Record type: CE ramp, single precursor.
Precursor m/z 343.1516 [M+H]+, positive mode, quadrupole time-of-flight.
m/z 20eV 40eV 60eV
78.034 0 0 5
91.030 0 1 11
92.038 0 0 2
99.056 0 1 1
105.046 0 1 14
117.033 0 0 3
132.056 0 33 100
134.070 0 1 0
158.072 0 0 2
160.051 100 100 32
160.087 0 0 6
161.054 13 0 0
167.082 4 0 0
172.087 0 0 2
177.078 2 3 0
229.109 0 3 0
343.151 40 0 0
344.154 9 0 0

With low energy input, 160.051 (C8H6N3O+) is the prominent product ion; with high energy input, 132.056 (C7H6N3+) is.
Question: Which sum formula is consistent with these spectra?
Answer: C16H18N6O3
Question: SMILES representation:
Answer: Cn1cc(OC2COCC2NC(=O)c2cnc3c(c2)ncn3C)cn1
